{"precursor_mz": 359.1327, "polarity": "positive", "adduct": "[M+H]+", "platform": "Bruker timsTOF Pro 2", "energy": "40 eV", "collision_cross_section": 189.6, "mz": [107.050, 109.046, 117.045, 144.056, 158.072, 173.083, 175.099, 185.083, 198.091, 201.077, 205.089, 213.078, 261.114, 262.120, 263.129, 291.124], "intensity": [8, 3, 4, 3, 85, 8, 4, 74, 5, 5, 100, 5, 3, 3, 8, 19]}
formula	C18H16F2N4O2
groups	amide, benzene ring
smiles	Cc1nc(-c2cccc(NC(=O)Cc3ccccc3OC(F)F)c2)n[nH]1
